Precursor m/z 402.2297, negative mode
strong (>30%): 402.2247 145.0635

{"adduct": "[M-H]-", "candidate_formulas": "C18H36F3NO3S (+0.4 ppm), C24H29N5O (-0.6 ppm), C13H31F2N7O5 (+3.7 ppm), C13H32ClF2N9O (-4.1 ppm); 23 CHNOPSFCl formulas within 5 ppm", "formula": "C24H29N5O", "smiles": "Cc1nc2cc(NC(=O)CCc3c[nH]c4ccccc34)ccc2n1CCCN(C)C", "instrument": "Orbitrap ID-X", "collision_energy": "merged NCE 20/30/60"}
